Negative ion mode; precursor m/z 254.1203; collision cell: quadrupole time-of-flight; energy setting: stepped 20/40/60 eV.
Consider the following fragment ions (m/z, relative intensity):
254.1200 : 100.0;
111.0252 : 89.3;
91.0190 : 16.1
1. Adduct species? [M-H]-
2. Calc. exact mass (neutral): 255.1271
3. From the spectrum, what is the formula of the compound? C13H18FNO3
4. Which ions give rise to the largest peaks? 111.0252 C6H4FO-, 91.0190 C6H3O-
5. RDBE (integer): 5
6. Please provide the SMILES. CC(C)C(O)CCNC(=O)c1c(O)cccc1F
7. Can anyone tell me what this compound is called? 2-fluoro-6-hydroxy-N-(3-hydroxy-4-methylpentyl)benzamide
